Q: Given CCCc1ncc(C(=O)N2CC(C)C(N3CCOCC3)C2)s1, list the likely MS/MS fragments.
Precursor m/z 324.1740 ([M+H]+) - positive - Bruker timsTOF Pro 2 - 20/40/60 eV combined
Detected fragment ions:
{126.0374 [100] <C6H8NS+>; 324.1743 [96] <C16H26N3O2S+>; 154.0324 [65] <C7H8NOS+>; 237.1057 [28] <C12H17N2OS+>; 83.9900 [9] <C3H2NS+>; 282.1271 [6] <C13H20N3O2S+>; 128.0530 [3] <C6H10NS+>; 154.1234 [3] <C9H16NO+>; 82.0645 [3] <C5H8N+>}
Collision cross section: 179.1
